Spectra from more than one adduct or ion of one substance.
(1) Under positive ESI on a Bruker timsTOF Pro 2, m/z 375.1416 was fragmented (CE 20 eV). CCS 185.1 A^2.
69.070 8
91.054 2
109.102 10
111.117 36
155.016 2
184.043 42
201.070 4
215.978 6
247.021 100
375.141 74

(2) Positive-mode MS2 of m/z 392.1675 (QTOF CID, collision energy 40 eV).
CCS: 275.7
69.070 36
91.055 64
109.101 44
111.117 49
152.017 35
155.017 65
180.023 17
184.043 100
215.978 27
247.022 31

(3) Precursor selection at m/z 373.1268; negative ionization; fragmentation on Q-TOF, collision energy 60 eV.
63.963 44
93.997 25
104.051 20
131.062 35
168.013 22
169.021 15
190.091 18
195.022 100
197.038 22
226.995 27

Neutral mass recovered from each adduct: 374.1343 from 375.1416 as [M+H]+; 374.1337 from 392.1675 as [M+NH4]+; 374.1341 from 373.1268 as [M-H]-.
Q: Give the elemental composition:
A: C16H26N2O4S2
Q: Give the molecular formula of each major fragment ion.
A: from the [M+H]+ precursor, 247.021 C8H11N2O3S2+; 184.043 C8H10NO2S+; 111.117 C8H15+; 109.102 C8H13+; 69.070 C5H9+
Q: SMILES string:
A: CNS(=O)(=O)c1cccc(CNS(=O)(=O)CC2(C)CCCCC2)c1
